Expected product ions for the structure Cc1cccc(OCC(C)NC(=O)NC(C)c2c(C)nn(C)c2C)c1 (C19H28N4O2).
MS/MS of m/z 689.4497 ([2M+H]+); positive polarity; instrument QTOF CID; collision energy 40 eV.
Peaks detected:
111.093 ... 56 (C6H11N2+) / 112.091 ... 7 / 137.107 ... 17 (C8H13N2+) / 166.125 ... 6 (C10H16NO+) / 345.229 ... 100 (C19H29N4O2+)
CCS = 267.4
